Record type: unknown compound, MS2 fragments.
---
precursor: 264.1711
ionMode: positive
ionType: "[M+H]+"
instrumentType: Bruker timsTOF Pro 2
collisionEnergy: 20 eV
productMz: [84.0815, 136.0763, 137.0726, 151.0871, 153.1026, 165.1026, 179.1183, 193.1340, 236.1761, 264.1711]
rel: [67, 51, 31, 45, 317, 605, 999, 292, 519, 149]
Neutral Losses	CO (carbon monoxide) to 236.1761
Formula	C14H21N3O2
Rdbe	6
Groups	lactam, tertiary amine, pyridine
Smiles	C1CCNC(=O)C(C)N1Cc1cccc(OCC)n1
